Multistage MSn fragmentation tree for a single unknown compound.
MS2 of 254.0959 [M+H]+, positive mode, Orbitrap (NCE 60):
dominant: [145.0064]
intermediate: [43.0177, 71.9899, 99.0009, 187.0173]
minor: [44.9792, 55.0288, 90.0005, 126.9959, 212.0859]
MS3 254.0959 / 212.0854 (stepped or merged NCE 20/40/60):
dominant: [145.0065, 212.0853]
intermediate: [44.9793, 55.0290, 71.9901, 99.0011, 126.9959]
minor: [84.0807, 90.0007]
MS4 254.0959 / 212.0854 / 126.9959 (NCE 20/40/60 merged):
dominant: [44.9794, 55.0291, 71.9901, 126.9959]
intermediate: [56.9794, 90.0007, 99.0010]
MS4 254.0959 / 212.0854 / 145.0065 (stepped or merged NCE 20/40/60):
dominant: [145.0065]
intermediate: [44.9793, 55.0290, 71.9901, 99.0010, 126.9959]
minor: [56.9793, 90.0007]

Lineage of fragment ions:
C11H16N3O2S+, minus C2H2O gives C9H14N3OS+, minus C5H11N gives C4H3N2OS+
Molecular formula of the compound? C11H15N3O2S. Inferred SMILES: CC(=O)Nc1nc(C(=O)N2CCCCC2)cs1.
